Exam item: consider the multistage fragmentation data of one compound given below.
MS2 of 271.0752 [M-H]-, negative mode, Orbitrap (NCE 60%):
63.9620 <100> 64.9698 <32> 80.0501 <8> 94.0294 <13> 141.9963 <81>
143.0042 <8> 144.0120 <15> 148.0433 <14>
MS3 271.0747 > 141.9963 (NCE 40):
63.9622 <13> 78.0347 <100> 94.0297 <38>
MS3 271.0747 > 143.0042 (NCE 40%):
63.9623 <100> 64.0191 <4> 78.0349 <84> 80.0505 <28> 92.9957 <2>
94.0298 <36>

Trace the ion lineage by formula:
C11H15N2O4S- -(C6H11NO2)-> C5H4NO2S-
C11H15N2O4S- -(C6H10NO2)-> C5H5NO2S-
Deduce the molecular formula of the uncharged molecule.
C11H16N2O4S
Any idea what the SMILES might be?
Cn1cc(S(=O)(=O)N2CCCCC2)cc1C(=O)O
